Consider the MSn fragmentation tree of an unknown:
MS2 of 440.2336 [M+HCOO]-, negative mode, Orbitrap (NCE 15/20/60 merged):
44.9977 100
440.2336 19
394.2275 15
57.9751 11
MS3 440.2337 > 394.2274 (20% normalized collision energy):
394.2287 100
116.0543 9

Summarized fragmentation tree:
C20H34N5O4S- -(CH2O2)-> C19H32N5O2S-
Best-fit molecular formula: C19H33N5O2S. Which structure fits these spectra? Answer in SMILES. CC(C)(C)c1nnc(CNC(=O)NCC2(N3CCOCC3)CCCCC2)s1.
